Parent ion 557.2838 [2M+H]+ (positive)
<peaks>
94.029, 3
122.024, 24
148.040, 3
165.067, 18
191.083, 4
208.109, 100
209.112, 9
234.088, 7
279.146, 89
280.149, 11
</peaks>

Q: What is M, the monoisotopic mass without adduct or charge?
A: 278.1379
Q: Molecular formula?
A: C13H18N4O3
Q: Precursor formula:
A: C26H37N8O6+
Q: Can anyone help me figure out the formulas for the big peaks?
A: 279.146 C13H19N4O3+; 234.088 C11H12N3O3+; 208.109 C10H14N3O2+; 191.083 C10H11N2O2+; 165.067 C8H9N2O2+; 122.024 C6H4NO2+
Q: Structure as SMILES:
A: CCNC(=O)N1CCN(C(=O)c2cc[nH]c(=O)c2)CC1
Q: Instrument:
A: Bruker timsTOF Pro 2
Q: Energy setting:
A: stepped 20/40/60 eV
Q: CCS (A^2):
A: 227.7
